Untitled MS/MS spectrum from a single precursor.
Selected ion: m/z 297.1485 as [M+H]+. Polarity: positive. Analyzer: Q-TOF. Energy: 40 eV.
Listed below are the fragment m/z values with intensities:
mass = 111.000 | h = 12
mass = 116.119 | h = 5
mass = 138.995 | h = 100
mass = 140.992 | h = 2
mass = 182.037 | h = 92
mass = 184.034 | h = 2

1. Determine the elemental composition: C14H21ClN4O
2. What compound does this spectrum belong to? N-[2-({amino[(2-methylpropyl)amino]methylidene}amino)ethyl]-4-chlorobenzamide
3. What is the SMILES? CC(C)CNC(N)=NCCNC(=O)c1ccc(Cl)cc1
